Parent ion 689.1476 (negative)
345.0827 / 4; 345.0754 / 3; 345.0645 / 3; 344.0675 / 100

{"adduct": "[2M-H]-", "formula": "C14H14F3N3O2S", "instrument": "Bruker timsTOF Pro 2", "collision_energy": "20 eV", "ccs": "244.0"}
